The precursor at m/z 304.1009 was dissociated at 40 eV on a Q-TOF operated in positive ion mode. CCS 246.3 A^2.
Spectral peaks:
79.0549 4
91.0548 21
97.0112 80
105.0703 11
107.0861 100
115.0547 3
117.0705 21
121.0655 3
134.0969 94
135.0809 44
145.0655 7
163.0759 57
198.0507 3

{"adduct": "[M+H]+", "formula": "C16H17NO3S", "smiles": "c1c(C)cc(C)cc1C(NC(=O)Cc1ccsc1)C(=O)O"}
